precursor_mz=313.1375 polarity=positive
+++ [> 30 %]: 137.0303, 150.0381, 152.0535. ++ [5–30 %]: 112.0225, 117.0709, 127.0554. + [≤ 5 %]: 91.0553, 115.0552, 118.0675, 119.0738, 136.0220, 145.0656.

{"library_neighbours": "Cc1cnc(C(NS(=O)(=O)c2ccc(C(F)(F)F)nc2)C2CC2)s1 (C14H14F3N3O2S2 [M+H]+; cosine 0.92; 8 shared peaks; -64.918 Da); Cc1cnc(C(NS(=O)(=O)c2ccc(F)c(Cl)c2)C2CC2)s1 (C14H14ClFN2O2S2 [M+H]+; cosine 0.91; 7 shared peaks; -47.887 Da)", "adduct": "[M+H]+", "formula": "C18H20N2OS", "smiles": "Cc1cnc(C(NC(=O)C2CC2c2ccccc2)C2CC2)s1", "instrument": "Bruker timsTOF Pro 2", "collision_energy": "40 eV", "ccs": "180.8"}
